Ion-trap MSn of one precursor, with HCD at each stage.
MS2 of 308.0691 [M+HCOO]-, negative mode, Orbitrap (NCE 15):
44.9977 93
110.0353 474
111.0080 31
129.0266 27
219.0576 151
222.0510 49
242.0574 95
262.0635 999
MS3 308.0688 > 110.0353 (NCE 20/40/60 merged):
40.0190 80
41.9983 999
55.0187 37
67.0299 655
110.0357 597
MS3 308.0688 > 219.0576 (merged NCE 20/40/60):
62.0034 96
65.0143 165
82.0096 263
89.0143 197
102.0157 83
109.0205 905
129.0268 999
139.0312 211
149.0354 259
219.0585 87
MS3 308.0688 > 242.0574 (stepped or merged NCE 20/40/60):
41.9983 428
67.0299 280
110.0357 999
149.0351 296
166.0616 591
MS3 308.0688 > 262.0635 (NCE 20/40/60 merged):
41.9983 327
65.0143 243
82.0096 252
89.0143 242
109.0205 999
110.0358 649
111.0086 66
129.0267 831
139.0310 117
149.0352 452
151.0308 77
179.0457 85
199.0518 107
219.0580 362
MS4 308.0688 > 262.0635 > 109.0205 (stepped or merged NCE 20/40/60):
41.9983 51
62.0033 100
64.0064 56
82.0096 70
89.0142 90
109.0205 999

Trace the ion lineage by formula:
C10H12F2N3O6- -(C6H8F2O5)-> C4H4N3O-
C10H12F2N3O6- -(C2H3NO3)-> C8H9F2N2O3-
C10H12F2N3O6- -(CH3FO2)-> C9H9FN3O4-
C10H12F2N3O6- -(CH2O2)-> C9H10F2N3O4-
{"formula": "C9H11F2N3O4", "class": "Pyrimidine 2-deoxyribonucleosides", "smiles": "Nc1ccn(C2OC(CO)C(O)C2(F)F)c(=O)n1", "name": "gemcitabine"}
